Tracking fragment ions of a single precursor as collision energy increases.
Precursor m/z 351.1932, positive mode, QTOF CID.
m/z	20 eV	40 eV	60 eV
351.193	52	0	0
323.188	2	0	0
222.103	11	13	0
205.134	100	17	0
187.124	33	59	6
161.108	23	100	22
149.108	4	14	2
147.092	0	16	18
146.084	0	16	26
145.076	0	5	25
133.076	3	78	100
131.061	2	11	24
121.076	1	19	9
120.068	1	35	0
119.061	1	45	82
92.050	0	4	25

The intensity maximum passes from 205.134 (C12H17N2O+) at low energy to 133.076 (C8H9N2+) at high energy.
adduct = [M+H]+
fragments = 205.134 C12H17N2O+, 187.124 C12H15N2+, 161.108 C10H13N2+, 149.108 C9H13N2+, 147.092 C9H11N2+, 146.084 C9H10N2+, 145.076 C9H9N2+, 133.076 C8H9N2+
formula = C19H22N6O
smiles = c1(N2CCC(O)CC2)ccccc1NCc1nnnn1-c1ccccc1
